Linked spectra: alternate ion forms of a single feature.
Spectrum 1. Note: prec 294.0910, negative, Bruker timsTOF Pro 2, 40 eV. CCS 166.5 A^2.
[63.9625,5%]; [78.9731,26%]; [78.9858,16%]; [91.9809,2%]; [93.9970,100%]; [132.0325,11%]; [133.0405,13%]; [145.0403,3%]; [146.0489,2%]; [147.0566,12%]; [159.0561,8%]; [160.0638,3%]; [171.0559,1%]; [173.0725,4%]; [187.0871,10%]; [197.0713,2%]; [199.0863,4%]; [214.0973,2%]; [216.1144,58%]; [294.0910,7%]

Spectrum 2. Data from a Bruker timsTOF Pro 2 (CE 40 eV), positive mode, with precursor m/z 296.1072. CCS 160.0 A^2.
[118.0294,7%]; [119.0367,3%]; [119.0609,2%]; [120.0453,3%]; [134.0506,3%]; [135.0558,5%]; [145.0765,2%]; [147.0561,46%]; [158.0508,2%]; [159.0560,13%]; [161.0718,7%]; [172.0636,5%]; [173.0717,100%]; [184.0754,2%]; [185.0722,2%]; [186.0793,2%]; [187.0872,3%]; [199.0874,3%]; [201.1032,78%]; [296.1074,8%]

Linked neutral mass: 295.0983 from 294.0910 as [M-H]-; 295.0999 from 296.1072 as [M+H]+
Top-ranked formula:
C13H17N3O3S
Assign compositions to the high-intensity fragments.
from the [M+H]+ precursor, 201.1032 C12H13N2O+, 173.0717 C10H9N2O+, 161.0718 C9H9N2O+, 159.0560 C9H7N2O+, 147.0561 C8H7N2O+
In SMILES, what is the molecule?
CS(=O)(=O)NC1CCCN(c2nccc3occc23)C1
Name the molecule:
N-(1-{furo[3,2-c]pyridin-4-yl}piperidin-3-yl)methanesulfonamide
